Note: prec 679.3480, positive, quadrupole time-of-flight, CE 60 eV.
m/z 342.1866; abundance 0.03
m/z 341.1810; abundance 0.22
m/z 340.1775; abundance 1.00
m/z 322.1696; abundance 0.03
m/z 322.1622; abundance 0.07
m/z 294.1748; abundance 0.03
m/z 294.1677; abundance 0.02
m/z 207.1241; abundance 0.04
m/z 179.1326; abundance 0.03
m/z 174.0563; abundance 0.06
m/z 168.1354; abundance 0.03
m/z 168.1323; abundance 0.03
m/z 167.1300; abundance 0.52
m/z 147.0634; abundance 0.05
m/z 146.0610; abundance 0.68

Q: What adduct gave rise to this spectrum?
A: [2M+H]+
Q: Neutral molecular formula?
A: C18H21N5O2
Q: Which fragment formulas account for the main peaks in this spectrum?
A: 340.1775 C18H22N5O2+, 207.1241 C10H15N4O+, 174.0563 C10H8NO2+, 167.1300 C8H15N4+, 146.0610 C9H8NO+
Q: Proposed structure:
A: CC(C)c1nnc2n1CCN(C(=O)CN1Cc3ccccc3C1=O)C2
